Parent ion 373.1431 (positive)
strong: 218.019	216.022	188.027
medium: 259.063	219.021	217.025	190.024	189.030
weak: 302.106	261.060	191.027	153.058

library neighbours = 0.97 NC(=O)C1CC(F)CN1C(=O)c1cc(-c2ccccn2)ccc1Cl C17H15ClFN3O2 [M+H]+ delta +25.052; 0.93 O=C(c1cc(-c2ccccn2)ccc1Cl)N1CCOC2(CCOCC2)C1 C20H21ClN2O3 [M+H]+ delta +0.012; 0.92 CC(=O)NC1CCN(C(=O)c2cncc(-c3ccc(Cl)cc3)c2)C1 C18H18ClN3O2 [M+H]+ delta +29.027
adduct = [M+H]+
formula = C19H21ClN4O2
fragments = 302.106 C16H17ClN3O+, 259.063 C14H12ClN2O+, 216.022 C12H7ClNO+, 188.027 C11H7ClN+, 153.058 C11H7N+
smiles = CCNC(=O)N1CCN(C(=O)c2cncc(-c3ccc(Cl)cc3)c2)CC1
instrument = Bruker timsTOF Pro 2
collision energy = 40 eV
ccs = 194.1
